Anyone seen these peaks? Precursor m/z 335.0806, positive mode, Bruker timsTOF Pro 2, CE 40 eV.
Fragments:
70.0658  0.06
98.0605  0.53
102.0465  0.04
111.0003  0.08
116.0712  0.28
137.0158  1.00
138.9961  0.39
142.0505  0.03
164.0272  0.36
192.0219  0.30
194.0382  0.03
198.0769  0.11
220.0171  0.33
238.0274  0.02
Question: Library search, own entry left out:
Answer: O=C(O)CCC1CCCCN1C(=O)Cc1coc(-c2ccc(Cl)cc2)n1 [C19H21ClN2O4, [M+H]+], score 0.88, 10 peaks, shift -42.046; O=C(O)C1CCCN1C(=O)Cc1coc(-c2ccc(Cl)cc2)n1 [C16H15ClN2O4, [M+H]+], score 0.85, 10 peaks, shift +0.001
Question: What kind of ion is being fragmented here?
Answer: [M+H]+
Question: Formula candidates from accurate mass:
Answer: C8H17Cl2FN6O3 (+3.0 ppm), C16H15ClN2O4 (+3.9 ppm), C10H7F5N8 (+5.8 ppm), C20H15O3P (-7.7 ppm); 100 CHNOPSFCl formulas within 10 ppm
Question: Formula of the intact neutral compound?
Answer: C16H15ClN2O4
Question: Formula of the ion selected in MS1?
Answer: C16H16ClN2O4+
Question: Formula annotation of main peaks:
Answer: 220.0171 C11H7ClNO2+; 192.0219 C10H7ClNO+; 164.0272 C9H7ClN+; 116.0712 C5H10NO2+; 98.0605 C5H8NO+
Question: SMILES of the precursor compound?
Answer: O=C(O)C1CCN(C(=O)Cc2coc(-c3ccc(Cl)cc3)n2)C1
